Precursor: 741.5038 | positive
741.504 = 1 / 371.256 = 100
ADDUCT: [2M+H]+
NEUTRAL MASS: 370.2481
FORMULA: C20H30N6O
INSTRUMENT: Bruker timsTOF Pro 2
COLLISION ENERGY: 20 eV
CCS: 267.0
